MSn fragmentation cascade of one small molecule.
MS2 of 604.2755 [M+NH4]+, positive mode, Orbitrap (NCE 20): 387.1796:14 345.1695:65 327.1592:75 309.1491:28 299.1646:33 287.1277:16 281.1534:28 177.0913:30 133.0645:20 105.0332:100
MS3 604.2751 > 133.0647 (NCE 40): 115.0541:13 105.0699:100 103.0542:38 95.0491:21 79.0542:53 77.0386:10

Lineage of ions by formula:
C31H42NO11+ -(C22H33NO10)-> C9H9O+
Formula: C31H38O11
Class: Prenol lipids / Diterpenoids
Name: Baccatin III
Smiles: CC(=O)OC1C(=O)C2(C)C(O)CC3OCC3(OC(C)=O)C2C(OC(=O)c2ccccc2)C2(O)CC(O)C(C)=C1C2(C)C
